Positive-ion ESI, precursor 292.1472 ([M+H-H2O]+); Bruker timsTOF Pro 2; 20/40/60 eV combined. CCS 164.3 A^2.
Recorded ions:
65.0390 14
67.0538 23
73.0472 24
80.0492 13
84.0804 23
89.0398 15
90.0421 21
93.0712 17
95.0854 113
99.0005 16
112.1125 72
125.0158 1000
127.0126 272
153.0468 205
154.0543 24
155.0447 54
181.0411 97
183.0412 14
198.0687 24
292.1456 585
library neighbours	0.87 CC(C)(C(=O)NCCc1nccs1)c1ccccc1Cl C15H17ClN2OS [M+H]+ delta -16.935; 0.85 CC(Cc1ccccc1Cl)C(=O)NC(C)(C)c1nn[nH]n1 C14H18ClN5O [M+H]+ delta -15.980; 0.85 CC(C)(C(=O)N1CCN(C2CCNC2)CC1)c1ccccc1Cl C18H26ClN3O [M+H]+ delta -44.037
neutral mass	309.1496
formula	C17H24ClNO2
fragments	181.0411 C10H10ClO+; 153.0468 C9H10Cl+; 125.0158 C7H6Cl+; 112.1125 C7H14N+; 95.0854 C7H11+
rdbe	6
smiles	CC(Cc1cccc(Cl)c1)C(=O)NCC1(CCO)CCC1
